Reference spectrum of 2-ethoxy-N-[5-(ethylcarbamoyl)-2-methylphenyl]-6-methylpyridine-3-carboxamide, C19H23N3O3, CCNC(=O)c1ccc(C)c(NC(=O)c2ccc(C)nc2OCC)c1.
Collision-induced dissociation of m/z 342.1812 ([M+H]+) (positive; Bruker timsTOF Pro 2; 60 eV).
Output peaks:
80.0510 20
89.0397 4
92.0507 3
106.0661 3
108.0456 35
108.0820 3
117.0343 2
136.0403 100
164.0713 4
180.0821 4
195.0925 8
223.0870 4
Collision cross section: 189.1
